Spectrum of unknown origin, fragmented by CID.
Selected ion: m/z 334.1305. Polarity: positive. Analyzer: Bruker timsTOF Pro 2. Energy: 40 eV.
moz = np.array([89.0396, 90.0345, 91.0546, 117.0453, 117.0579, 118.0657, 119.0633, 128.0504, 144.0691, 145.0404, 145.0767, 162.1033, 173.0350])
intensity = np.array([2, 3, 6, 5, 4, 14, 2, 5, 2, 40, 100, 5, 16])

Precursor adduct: [M+H]+. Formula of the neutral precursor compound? C18H15N5O2. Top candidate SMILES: O=C(NCCc1ccc2[nH]ncc2c1)c1n[nH]c2ccccc2c1=O.
